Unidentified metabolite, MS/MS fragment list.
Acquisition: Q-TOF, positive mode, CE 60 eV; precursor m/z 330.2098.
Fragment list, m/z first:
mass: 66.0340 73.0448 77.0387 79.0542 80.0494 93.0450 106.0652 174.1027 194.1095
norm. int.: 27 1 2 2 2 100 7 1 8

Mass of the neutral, [M+H]+ basis: 330.2098 - 1.0073 = 329.2025 Da
Accurate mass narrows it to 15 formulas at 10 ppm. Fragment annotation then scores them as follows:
C15H25F2N5O -0.6 ppm, 99%
C18H24FN5 +2.9 ppm, 100%
C15H28FN5S -7.4 ppm, 99%
Rather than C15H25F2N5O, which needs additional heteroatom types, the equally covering C18H24FN5 is selected (+2.9 ppm, RDBE 9).
Interpreting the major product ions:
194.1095 C10H13FN3+, loss of C8H12N2
106.0652 C7H8N+, loss of C11H17FN4
93.0450 C5H5N2+, loss of C13H20FN3
66.0340 C4H4N+, loss of C14H21FN4
Substructures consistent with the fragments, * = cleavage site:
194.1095 *CC1CC(F)CN1Cc1cncnc1
106.0652 *Cc1ncccc1C
93.0450 *Cc1cncnc1
Output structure Cc1cccnc1CN(C)CC1CC(F)CN1Cc1cncnc1, formula C18H24FN5.
